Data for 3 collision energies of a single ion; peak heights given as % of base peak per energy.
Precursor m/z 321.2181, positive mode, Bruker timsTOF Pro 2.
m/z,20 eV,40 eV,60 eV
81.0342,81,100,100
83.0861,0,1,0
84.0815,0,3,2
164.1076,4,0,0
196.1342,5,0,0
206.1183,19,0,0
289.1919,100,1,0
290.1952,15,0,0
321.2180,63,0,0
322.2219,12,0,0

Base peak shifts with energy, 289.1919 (C17H25N2O2+) first, then 81.0342 (C5H5O+) at the top of the ramp.
{"adduct": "[M+H]+", "fragments": "289.1919 C17H25N2O2+, 206.1183 C12H16NO2+, 81.0342 C5H5O+", "formula": "C18H28N2O3", "smiles": "COC1(CNC(=O)N(Cc2ccoc2)C2CCCCC2)CCC1"}
